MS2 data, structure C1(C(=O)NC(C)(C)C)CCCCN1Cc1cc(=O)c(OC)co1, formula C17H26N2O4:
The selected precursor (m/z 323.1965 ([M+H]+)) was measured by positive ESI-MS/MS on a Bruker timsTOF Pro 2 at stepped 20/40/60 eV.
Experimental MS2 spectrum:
strong (>30%): 222.113 [C12H16NO3+]
medium (5-30%): 68.026 [C4H4O+] 111.044 [C6H7O2+] 323.198 [C17H27N2O4+]
weak (<5%): 83.049 [C5H7O+] 84.081 [C5H10N+] 122.097 [C8H12N+] 139.039 [C7H7O3+]
Collision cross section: 181.3
